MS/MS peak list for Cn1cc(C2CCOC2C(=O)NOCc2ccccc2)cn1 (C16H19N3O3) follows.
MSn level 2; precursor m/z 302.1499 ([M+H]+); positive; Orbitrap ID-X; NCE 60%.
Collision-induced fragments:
strong (>30%): 91.0544
medium (5-30%): 95.0605 123.0556
